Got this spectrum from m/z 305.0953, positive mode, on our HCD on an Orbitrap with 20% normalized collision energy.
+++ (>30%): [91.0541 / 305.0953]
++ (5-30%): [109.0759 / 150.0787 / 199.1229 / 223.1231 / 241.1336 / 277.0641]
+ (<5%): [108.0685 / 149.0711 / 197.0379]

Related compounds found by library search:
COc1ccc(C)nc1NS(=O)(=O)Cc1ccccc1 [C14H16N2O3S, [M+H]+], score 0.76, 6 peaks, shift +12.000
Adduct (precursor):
[M+H]+
Neutral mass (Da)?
304.0882
Candidate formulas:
C15H16N2O3S (-0.5 ppm), C13H18FO5P (+1.4 ppm), C12H20ClF3OS (+1.6 ppm), C9H17N6O2PS (+2.9 ppm), C9H22Cl2N4OS (-3.7 ppm); 30 CHNOPSFCl formulas within 5 ppm
Formula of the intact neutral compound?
C15H16N2O3S
Determine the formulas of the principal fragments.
150.0787 C8H10N2O+; 109.0759 C6H9N2+; 91.0541 C7H7+
Any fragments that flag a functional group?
91.0541 = benzyl/tropylium
RDB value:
9
Which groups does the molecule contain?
amide, sulfone, benzene ring, pyridine
Tentative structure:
Cc1ccnc(NC(=O)CS(=O)(=O)Cc2ccccc2)c1
